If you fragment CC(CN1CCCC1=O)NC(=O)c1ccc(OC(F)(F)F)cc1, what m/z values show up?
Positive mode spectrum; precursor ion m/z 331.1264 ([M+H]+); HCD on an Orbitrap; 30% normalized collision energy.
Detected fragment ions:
                    MZ    RelativeIntensity %
              125.1070                  100.0
              126.0910                   56.8
              189.0156                   32.3
              246.0735                   11.3
